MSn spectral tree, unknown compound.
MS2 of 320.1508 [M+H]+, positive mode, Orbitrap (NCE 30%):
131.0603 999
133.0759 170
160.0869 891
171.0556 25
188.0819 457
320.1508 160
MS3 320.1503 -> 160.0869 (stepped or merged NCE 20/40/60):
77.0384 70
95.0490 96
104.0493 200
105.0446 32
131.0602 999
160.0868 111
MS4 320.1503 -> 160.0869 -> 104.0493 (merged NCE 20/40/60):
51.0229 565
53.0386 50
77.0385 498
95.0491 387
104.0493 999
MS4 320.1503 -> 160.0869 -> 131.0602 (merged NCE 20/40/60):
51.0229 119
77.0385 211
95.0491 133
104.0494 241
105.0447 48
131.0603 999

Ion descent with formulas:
C18H18N5O+ -(C9H8N2O)-> C9H10N3+ -(C2H4N2)-> C7H6N+
C18H18N5O+ -(C9H8N2O)-> C9H10N3+ -(CH3N)-> C8H7N2+
FORMULA	C18H17N5O
SMILES	Cc1nc2ccccc2n1Cc1nc2ccccc2n1CC(N)=O
